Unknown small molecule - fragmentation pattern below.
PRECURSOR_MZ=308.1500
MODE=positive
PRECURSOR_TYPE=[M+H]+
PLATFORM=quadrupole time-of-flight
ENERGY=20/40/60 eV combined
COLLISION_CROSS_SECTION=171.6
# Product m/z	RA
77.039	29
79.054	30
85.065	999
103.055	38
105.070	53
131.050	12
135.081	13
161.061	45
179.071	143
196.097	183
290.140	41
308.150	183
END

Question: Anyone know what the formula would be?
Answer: C16H21NO5
Question: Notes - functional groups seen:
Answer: carboxylic acid, amide, methoxy, benzene ring
Question: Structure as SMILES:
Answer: c1(OC)cc(C(=O)O)ccc1CCNC(=O)C1(C)CCCO1
Question: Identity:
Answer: 3-methoxy-4-{2-[(2-methyloxolan-2-yl)formamido]ethyl}benzoic acid
